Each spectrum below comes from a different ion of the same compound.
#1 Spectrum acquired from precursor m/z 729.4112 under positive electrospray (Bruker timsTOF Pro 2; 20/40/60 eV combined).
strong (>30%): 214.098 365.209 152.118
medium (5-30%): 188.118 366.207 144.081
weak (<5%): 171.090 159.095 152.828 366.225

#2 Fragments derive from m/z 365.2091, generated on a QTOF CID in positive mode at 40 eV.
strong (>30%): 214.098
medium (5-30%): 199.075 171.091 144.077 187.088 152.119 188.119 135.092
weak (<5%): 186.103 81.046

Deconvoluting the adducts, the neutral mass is 364.2020 from 729.4112 as [2M+H]+, 364.2018 from 365.2091 as [M+H]+.
{"formula": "C20H24N6O", "fragments": "from the [M+H]+ precursor, 214.098 C12H12N3O+; 199.075 C9H7N6+; 188.119 C11H14N3+; 171.091 C11H11N2+; 152.119 C8H14N3+", "smiles": "Cc1ccc(-n2cc(NC(=O)N3CCCCC3c3cn[nH]c3)cn2)c(C)c1"}
